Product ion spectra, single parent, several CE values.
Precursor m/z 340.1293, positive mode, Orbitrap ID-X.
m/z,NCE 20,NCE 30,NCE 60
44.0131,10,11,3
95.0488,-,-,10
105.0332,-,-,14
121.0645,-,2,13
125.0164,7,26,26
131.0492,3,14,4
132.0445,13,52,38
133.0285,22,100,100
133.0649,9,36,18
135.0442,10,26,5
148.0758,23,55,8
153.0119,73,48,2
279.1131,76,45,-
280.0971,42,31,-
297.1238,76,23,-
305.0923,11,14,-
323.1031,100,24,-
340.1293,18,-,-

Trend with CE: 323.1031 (C18H15N2O4+) dominant early, 133.0285 (C8H5O2+) dominant late.
Which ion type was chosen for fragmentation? [M+H]+. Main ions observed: 323.1031 C18H15N2O4+, 305.0923 C18H13N2O3+, 297.1238 C17H17N2O3+, 280.0971 C17H14NO3+, 279.1131 C17H15N2O2+, 148.0758 C9H10NO+, 135.0442 C8H7O2+, 133.0649 C9H9O+. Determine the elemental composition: C18H17N3O4. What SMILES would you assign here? COc1ccc(C(CC2OC(=O)c3ccccc32)=NNC(N)=O)cc1.
